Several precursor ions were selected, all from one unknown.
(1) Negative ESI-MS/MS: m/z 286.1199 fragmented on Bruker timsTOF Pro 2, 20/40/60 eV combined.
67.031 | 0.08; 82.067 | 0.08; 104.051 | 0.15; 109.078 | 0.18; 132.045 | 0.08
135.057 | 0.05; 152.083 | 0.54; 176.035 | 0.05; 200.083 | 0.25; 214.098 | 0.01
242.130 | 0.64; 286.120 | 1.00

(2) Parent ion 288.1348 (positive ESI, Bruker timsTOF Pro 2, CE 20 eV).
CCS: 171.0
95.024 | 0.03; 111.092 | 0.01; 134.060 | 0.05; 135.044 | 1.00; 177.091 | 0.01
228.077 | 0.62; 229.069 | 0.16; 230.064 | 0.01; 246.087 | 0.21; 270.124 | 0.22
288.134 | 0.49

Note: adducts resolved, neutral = 287.1272 from 286.1199 as [M-H]-; 287.1275 from 288.1348 as [M+H]+.
So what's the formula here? C15H17N3O3
Which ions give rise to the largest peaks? from the [M+H]+ precursor, 270.124 C15H16N3O2+, 246.087 C12H12N3O3+, 228.077 C12H10N3O2+, 135.044 C8H7O2+, 134.060 C8H8NO+
Resolved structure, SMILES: C(C)Cn1nccc1C(=O)NCc1cccc(C(=O)O)c1
